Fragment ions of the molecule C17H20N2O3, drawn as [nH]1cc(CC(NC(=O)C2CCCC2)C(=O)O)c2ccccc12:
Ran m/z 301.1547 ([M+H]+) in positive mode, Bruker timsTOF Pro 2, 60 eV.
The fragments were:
91.0546:23 115.0548:54[C9H7+] 117.0578:44[C8H7N+] 118.0659:100[C8H8N+] 130.0659:44[C9H8N+] 132.0818:39[C9H10N+] 142.0662:28[C10H8N+] 143.0736:41[C10H9N+]
